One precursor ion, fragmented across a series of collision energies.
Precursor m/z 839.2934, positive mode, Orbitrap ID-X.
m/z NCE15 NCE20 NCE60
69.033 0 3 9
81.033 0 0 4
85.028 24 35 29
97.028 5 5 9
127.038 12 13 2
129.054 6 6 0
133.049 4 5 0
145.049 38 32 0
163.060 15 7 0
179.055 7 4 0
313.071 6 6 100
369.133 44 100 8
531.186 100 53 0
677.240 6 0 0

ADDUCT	[M+H]+
FRAGMENTS	531.186 C27H31O11+, 369.133 C21H21O6+, 163.060 C6H11O5+, 145.049 C6H9O4+, 127.038 C6H7O3+, 85.028 C4H5O2+
FORMULA	C39H50O20
CLASS	Flavonoids
SMILES	COc1ccc(-c2oc3c(CC=C(C)C)c(OC4OC(CO)C(O)C(O)C4O)cc(O)c3c(=O)c2OC2OC(C)C(O)C(OC3OC(CO)C(O)C(O)C3O)C2O)cc1
NAME	Epimedin A1
